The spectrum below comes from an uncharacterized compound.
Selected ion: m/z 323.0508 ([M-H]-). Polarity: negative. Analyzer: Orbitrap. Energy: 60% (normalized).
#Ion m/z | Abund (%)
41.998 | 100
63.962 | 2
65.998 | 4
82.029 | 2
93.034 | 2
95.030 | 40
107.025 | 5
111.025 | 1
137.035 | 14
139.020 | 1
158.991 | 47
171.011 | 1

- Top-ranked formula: C14H13FN2O4S
- Structure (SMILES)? Cc1cc(C(=O)N2CC(S(=O)(=O)c3ccc(F)cc3)C2)no1
